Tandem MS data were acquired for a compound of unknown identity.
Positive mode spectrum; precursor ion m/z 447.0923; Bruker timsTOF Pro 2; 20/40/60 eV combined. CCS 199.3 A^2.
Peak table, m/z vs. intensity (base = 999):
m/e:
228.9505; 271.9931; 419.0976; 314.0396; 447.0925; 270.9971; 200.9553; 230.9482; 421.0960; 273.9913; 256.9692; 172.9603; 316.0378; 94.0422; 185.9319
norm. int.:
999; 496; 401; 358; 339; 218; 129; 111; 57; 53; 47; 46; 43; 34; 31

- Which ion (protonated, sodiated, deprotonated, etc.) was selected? [M+H]+
- Fragment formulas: 419.0976 C20H24BrN2O3+, 314.0396 C13H17BrNO3+, 271.9931 C10H11BrNO3+, 270.9971 C11H12BrO3+, 228.9505 C8H6BrO3+, 200.9553 C7H6BrO2+, 172.9603 C6H6BrO+
- What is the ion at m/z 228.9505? C8H6BrO3+
- Formula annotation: C21H23BrN2O4
- Present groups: amide; lactam; methoxy; benzene ring; piperazine; aryl bromide
- Give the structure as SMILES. C1(=O)NCCN(C(=O)c2cc(Br)c(OCCC)c(OC)c2)C1c1ccccc1
